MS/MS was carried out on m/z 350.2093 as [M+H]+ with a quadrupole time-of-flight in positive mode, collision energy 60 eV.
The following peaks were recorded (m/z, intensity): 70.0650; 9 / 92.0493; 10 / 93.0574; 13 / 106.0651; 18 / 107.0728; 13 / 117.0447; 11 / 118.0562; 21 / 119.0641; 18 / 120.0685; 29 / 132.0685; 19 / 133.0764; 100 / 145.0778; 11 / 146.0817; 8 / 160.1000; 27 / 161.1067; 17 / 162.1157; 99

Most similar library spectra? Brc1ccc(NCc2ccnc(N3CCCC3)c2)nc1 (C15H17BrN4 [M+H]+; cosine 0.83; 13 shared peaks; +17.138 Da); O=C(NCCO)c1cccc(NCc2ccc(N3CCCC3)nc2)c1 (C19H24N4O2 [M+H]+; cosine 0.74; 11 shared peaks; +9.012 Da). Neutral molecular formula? C19H23N7. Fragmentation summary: 162.1157 C10H14N2+, 160.1000 C10H12N2+, 133.0764 C8H9N2+, 132.0685 C8H8N2+, 120.0685 C7H8N2+. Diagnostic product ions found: 70.0650 = pyrrolinium (proline/pyrrolidine immonium). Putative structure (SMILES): Cc1cc(C)n(-c2cncc(NCc3ccnc(N4CCCC4)c3)n2)n1.
